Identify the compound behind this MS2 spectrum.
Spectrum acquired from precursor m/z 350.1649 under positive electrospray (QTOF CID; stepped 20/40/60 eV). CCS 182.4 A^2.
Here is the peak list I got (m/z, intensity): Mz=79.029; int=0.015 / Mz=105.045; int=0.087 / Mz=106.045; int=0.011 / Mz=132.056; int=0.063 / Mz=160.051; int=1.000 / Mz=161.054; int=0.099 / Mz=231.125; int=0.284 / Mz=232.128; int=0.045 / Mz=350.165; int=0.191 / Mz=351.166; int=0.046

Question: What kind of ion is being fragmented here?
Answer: [M+H]+
Question: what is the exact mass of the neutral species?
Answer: 349.1572
Question: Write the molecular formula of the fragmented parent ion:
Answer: C16H24N5O2S+
Question: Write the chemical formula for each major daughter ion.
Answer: 231.125 C12H15N4O+, 160.051 C8H6N3O+, 132.056 C7H6N3+
Question: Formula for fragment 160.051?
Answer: C8H6N3O+
Question: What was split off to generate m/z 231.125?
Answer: C4H9NOS
Question: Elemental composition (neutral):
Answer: C16H23N5O2S
Question: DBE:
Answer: 8
Question: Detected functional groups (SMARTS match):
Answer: amide; tertiary amine; pyrazole; pyrimidine
Question: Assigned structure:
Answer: Cc1nn2cccnc2c1C(=O)NCC(C)(C)N1CCS(=O)CC1
